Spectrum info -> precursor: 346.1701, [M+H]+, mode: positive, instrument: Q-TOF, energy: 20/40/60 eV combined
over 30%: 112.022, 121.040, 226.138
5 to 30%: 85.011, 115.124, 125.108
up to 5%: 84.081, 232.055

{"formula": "C17H23N5OS", "rdbe": "9", "groups": "tertiary amine; urea; pyridine; pyrrolidine; thiazole", "smiles": "Cc1ncsc1CN(C)CC1CCN(C(=O)Nc2cccnc2)C1"}
